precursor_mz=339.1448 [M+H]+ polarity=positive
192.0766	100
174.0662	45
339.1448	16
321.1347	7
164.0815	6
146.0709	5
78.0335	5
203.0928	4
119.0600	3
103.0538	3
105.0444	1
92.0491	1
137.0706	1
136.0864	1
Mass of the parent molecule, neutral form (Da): 338.1379
Which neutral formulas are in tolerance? C10H22N6O5S (+0.8 ppm), C18H18N4O3 (-1.1 ppm), C12H23ClF4N2O2 (-2.6 ppm), C17H22O7 (+2.9 ppm); 28 CHNOPSFCl formulas within 5 ppm
What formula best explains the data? C18H18N4O3
MS2 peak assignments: 321.1347 C18H17N4O2+, 203.0928 C10H11N4O+, 174.0662 C9H8N3O+, 146.0709 C8H8N3+
Unsaturation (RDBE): 12
Canonical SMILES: Cc1cc(C)n2ncc(C(=O)NCC(C(=O)O)c3ccccc3)c2n1
Instrument: Orbitrap ID-X
Which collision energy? stepped or merged NCE 15/20/30/60
